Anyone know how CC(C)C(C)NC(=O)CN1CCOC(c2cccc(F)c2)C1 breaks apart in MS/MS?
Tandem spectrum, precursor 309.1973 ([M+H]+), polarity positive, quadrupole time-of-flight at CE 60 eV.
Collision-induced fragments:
Product m/z, Abund
77.039, 11
83.030, 6
101.039, 11
103.055, 46
109.046, 100
115.055, 17
121.046, 12
122.052, 10
123.062, 20
127.055, 15
133.046, 22
135.053, 53
136.057, 27
146.054, 17
147.061, 12
148.057, 75
150.072, 16
162.072, 9
164.088, 24
194.098, 7
